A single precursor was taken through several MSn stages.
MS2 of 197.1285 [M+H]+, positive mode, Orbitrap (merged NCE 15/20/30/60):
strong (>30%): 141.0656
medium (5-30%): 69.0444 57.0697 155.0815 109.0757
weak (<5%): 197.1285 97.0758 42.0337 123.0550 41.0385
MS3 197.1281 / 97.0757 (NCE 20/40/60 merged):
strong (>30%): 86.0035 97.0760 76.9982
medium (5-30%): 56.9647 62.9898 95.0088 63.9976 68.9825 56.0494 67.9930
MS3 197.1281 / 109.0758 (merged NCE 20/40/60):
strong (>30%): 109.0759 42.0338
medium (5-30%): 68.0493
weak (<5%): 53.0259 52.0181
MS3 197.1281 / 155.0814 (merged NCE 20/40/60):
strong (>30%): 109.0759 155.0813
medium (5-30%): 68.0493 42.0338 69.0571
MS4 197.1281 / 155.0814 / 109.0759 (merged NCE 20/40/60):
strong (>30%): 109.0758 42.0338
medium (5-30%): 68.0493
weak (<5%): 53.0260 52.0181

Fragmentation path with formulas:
C10H17N2O2+, minus C5H8O2 gives C5H9N2+
C10H17N2O2+, minus C4H8O2 gives C6H9N2+
C10H17N2O2+, minus C3H6 gives C7H11N2O2+, minus CH2O2 gives C6H9N2+
formula	C10H16N2O2
smiles	CCc1c(C(=O)O)cnn1C(C)(C)C
